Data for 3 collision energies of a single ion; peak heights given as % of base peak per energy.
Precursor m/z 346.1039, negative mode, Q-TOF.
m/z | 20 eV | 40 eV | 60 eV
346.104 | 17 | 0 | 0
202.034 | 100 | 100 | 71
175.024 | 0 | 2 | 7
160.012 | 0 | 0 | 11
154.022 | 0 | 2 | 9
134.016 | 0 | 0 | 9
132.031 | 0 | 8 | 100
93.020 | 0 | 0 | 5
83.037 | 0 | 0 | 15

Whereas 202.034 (C6H3F3N5-) is the most intense fragment under gentle conditions, 132.031 (C5H2N5-) prevails under harsh ones.
Adduct	[M-H]-
Fragments	202.034 C6H3F3N5-; 132.031 C5H2N5-
Formula	C15H12F3N7
Name	N-[1-(1H-1,3-benzodiazol-2-yl)ethyl]-5-(trifluoromethyl)-[1,2,4]triazolo[1,5-a]pyrimidin-7-amine
Smiles	c1ccc2nc(C(C)Nc3cc(C(F)(F)F)nc4ncnn34)[nH]c2c1
